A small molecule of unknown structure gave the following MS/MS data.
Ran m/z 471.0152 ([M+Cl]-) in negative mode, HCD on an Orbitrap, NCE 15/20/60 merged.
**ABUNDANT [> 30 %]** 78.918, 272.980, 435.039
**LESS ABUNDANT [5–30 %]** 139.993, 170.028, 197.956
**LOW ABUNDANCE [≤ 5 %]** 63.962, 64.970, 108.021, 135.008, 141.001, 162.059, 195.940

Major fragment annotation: 435.039 C19H20BrN2O3S-; 197.956 C7H5BrNO-; 170.028 C7H8NO2S-; 162.059 C6H12NO2S-; 141.001 C6H5O2S-; 78.918 Br-; 63.962 O2S-. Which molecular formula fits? C19H21BrN2O3S. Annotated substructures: amide; sulfonamide; benzene ring; aryl bromide. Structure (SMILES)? Brc1cccc(NC(=O)c2ccc(S(=O)(=O)N(C)C3CCCC3)cc2)c1.
